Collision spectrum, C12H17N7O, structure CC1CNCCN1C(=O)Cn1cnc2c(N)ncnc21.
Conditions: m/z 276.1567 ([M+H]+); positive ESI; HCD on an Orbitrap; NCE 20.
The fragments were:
m/z	norm. int.	annotation
101.1072	133	C5H13N2+
176.0568	143	C7H6N5O+
276.1570	999	C12H18N7O+
